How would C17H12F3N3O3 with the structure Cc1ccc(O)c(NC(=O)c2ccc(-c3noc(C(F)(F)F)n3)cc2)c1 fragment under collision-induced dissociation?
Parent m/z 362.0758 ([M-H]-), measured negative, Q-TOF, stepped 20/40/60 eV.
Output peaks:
116.0382|11
117.0459|8
136.9973|24
148.0410|53
265.0858|8
362.0770|100
